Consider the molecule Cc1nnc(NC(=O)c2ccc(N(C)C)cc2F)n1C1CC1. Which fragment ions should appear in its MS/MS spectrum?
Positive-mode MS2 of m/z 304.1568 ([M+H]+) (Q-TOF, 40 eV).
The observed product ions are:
| mass | height | ion |
| --- | --- | --- |
| 97.045 | 2 | C6H6F+ |
| 123.049 | 3 | C7H6FN+ |
| 138.072 | 7 | C8H9FN+ |
| 166.067 | 100 | C9H9FNO+ |
CCS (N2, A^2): 168.2
